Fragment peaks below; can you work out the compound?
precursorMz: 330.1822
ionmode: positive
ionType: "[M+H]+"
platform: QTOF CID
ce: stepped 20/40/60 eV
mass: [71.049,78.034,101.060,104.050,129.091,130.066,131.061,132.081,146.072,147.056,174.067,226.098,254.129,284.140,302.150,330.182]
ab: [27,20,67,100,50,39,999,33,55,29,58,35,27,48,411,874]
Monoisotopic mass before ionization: 329.1739. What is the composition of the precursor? C18H24N3O3+. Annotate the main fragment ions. 302.150 C16H20N3O3+; 131.061 C8H7N2+; 104.050 C7H6N+. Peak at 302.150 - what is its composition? C16H20N3O3+. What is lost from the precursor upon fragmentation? C2H4 (ethylene) to 302.150. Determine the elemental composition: C18H23N3O3. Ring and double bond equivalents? 9. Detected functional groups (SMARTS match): pyridine. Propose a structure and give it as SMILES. CCOC1(c2nc(C3(c4ccncc4)CCC3)no2)CCOCC1.
